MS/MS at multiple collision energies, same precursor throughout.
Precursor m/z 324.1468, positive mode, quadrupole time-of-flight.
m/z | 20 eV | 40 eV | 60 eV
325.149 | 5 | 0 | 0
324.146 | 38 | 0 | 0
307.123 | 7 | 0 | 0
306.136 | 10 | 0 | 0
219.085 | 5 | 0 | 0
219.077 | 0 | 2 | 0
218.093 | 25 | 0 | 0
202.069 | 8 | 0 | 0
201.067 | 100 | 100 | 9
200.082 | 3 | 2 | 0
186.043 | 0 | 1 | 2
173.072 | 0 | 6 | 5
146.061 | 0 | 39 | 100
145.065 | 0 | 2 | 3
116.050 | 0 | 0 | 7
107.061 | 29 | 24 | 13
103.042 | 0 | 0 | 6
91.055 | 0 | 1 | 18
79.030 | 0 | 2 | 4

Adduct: [M+H]+
Formula: C17H17N5O2
Smiles: c1(C(C)NC(=O)c2cc(-c3ccc(OC)cc3)n[nH]2)cnccn1
